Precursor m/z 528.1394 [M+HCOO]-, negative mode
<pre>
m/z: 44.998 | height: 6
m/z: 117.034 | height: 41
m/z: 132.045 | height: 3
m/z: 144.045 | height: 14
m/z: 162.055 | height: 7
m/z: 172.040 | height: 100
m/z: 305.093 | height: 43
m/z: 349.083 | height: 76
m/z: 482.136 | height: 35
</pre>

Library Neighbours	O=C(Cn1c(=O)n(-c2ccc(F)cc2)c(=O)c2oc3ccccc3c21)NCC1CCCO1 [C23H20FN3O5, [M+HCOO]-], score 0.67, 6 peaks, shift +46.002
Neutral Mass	483.1430
Formula	C27H21N3O6
Smiles	O=C(Cn1c(=O)n(Cc2ccc3c(c2)OCO3)c(=O)c2oc3ccccc3c21)NCc1ccccc1
Instrument	Orbitrap ID-X, MSn scans merged into one pseudo-MS2
Collision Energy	NCE 15/20/40/60 merged
